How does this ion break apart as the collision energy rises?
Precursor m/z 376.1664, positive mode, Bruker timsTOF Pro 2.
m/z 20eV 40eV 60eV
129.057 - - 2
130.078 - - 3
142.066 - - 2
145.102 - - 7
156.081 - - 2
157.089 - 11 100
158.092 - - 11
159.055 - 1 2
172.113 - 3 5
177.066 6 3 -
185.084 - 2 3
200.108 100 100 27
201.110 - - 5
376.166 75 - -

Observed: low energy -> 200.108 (C13H14NO+) base peak; high energy -> 157.089 (C11H11N+) base peak.
Question: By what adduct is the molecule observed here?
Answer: [M+H]+
Question: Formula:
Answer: C22H21N3O3
Question: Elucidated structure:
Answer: CC(C)(C)c1ccc2cc(C(=O)OCc3cc(=O)n4ccccc4n3)[nH]c2c1
Question: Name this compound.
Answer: {4-oxo-4H-pyrido[1,2-a]pyrimidin-2-yl}methyl 6-tert-butyl-1H-indole-2-carboxylate
